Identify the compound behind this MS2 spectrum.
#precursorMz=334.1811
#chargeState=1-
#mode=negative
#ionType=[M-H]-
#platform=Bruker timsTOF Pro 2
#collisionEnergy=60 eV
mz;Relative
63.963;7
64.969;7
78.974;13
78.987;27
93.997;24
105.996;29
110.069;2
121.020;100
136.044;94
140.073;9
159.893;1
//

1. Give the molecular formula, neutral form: C14H29N3O4S
2. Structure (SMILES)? CC(C)N(CCCNC(=O)CNC(=O)C(C)(C)C)S(C)(=O)=O
